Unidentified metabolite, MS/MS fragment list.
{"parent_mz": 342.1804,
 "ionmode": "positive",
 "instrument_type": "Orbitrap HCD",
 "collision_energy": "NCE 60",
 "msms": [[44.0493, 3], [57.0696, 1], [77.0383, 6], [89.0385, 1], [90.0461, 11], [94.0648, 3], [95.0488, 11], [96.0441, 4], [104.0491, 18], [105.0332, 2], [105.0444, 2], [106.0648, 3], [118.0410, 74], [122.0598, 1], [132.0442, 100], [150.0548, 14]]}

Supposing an [M+H]+ ion, M works out to 342.1804 - 1.0073 = 341.1731 Da.
How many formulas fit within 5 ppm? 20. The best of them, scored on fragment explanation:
C14H24ClN7O +0.1 ppm, 100%
C13H24N7O2P +0.6 ppm, 100%
C19H23N3O3 -2.4 ppm, 100%
Parsimony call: C19H23N3O3 (-2.4 ppm, RDBE 10) beats C14H24ClN7O, which covers the fragments equally but needs more heteroatom kinds.
Explained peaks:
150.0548 C8H8NO2+, loss of C11H16N2O
132.0442 C8H6NO+, loss of C11H18N2O2
104.0491 C7H6N+, loss of C12H18N2O3
95.0488 C6H7O+, loss of C13H17N3O2
90.0461 C7H6+, loss of C12H18N3O3
Substructure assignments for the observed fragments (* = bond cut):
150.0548 *Cc1ccc(C(=O)NO)cc1
132.0442 *Cc1ccc(C(=O)N*)cc1
90.0461 *Cc1ccc(*)cc1
Compound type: Benzenoids > Benzene and substituted derivatives > N-phenylureas
The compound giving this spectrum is Nexturastat A, C19H23N3O3, SMILES CCCCN(Cc1ccc(C(=O)NO)cc1)C(=O)Nc1ccccc1.
